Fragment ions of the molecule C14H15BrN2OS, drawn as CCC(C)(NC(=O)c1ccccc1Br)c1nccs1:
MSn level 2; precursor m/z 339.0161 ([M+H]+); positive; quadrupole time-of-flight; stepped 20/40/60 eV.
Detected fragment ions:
mz,intensity,formula
98.007,13,
99.015,6,
125.031,9,C6H7NS+
140.054,100,C7H10NS+
154.950,9,C6H4Br+
182.946,12,
199.971,5,C7H7BrNO+
